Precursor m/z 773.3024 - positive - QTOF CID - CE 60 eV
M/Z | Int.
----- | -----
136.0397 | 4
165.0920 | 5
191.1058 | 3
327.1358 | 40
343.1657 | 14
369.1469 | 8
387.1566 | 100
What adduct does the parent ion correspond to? [2M+H]+
What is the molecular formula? C20H22N2O6
Structure, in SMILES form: COc1cc2c(cc1OC)C(CC(=O)O)N(C(=O)c1cccc(=O)n1C)CC2
